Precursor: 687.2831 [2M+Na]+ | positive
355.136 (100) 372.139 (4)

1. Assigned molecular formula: C14H19F3N4O2
2. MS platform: Bruker timsTOF Pro 2
3. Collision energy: 40 eV
4. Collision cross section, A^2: 254.0
